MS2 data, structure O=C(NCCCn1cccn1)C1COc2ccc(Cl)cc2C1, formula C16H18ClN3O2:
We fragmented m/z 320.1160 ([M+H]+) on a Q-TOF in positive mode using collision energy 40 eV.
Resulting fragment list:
strong (>30%): 167.0265 252.0793 109.0765
medium (5-30%): 112.0763 139.0316 195.0214 132.0577 194.0370 103.0546 141.0107 196.0304
weak (<5%): 84.0445 81.0447 131.0493
CCS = 170.2
